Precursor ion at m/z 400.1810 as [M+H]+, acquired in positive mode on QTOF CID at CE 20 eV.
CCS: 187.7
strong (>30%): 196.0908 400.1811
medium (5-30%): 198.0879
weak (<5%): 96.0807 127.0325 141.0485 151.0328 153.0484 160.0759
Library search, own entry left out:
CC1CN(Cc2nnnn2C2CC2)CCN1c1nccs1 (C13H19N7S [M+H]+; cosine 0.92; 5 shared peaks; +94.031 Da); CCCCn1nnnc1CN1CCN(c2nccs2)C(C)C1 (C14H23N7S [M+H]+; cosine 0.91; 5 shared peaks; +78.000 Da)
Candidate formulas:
C11H26ClN9O5 (-2.1 ppm), C20H25N5O2S (+2.1 ppm), C12H29N7O4S2 (+3.7 ppm), C15H28F6NO2P (-6.2 ppm), C12H26FN7O5S (+9.3 ppm); 93 CHNOPSFCl formulas within 10 ppm
Top-ranked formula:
C20H25N5O2S
Formula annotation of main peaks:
196.0908 C9H14N3S+, 153.0484 C7H9N2S+
Tentative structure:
Cc1cc(C)cc(OCc2noc(CN3CCCN(c4nccs4)CC3)n2)c1
